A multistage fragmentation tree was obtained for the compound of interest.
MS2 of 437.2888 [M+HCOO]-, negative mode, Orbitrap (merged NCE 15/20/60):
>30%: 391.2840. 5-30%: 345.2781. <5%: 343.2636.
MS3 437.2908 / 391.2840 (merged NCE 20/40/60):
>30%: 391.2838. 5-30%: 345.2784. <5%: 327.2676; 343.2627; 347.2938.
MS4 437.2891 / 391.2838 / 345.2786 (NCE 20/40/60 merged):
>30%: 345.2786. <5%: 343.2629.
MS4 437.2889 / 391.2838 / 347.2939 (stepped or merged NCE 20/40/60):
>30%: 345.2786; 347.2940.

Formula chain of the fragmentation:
C25H41O6-, minus CH2O2 gives C24H39O4-, minus CH2O2 gives C23H37O2-
C25H41O6-, minus CH2O2 gives C24H39O4-, minus CO2 gives C23H39O2-
1. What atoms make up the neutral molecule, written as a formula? C24H40O4
2. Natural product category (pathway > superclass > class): Terpenoids; Steroids; Cholane steroids
3. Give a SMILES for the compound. CC(CCC(=O)O)C1CCC2C3CCC4CC(O)CCC4(C)C3CC(O)C12C
4. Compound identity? Deoxycholic acid
